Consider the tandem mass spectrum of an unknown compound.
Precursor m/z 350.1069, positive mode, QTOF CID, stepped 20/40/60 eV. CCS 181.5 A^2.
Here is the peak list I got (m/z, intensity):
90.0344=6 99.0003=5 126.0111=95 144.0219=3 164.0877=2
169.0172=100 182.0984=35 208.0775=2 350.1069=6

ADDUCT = [M+H]+
NEUTRAL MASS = 349.0993
PRECURSOR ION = C17H18ClFN3O2+
FRAGMENTS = 182.0984 C10H13FNO+, 126.0111 C6H5ClN+, 90.0344 C6H4N+
FORMULA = C17H17ClFN3O2
RDBE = 10
GROUPS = urea, benzene ring, pyridine, morpholine, aryl fluoride, aryl chloride
SMILES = O=C(NCc1ccc(Cl)cn1)N1CCOC(c2cccc(F)c2)C1
